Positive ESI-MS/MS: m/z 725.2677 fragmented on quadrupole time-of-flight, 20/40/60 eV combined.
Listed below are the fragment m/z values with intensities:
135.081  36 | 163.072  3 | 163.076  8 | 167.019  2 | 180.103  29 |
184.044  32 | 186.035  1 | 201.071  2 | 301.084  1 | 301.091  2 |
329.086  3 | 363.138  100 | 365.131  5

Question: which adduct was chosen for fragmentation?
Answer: [2M+H]+
Question: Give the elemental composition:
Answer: C18H22N2O4S
Question: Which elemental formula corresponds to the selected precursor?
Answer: C36H45N4O8S2+
Question: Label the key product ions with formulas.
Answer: 184.044 C8H10NO2S+, 180.103 C10H14NO2+, 163.076 C10H11O2+, 135.081 C9H11O+
Question: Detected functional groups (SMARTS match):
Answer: amide; methoxy; sulfonamide; benzene ring
Question: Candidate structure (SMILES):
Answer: COc1cc(CC(=O)NC(C)c2cccc(S(N)(=O)=O)c2)ccc1C
Question: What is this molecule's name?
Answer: 2-(3-methoxy-4-methylphenyl)-N-[1-(3-sulfamoylphenyl)ethyl]acetamide
